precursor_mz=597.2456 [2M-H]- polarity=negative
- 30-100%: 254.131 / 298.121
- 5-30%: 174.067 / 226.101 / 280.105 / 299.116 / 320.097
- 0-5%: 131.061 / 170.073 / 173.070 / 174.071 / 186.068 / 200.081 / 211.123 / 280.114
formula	C16H17N3O3
smiles	Cc1cn2cc(C(=O)NC3CC3C3CC3C(=O)O)ccc2n1
name	(1RS,1'RS&,2RS,2'RS&)-2'-{2-methylimidazo[1,2-a]pyridine-6-amido}-[1,1'-bi(cyclopropane)]-2-carboxylic acid
instrument	Bruker timsTOF Pro 2
collision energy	40 eV
ccs	236.1
